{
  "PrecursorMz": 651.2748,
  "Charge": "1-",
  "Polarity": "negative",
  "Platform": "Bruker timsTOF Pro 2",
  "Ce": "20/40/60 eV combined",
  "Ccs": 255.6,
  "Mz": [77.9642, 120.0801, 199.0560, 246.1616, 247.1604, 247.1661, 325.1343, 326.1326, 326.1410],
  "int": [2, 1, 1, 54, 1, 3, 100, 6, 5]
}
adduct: [2M-H]-
formula: C14H22N4O3S
fragments: 325.1343 C14H21N4O3S-; 246.1616 C14H20N3O-
smiles: N(C(=O)CN1CCN(S(N)(=O)=O)CC1)c1cc(C)cc(C)c1
name: N-(3,5-dimethylphenyl)-2-(4-sulfamoylpiperazin-1-yl)acetamide
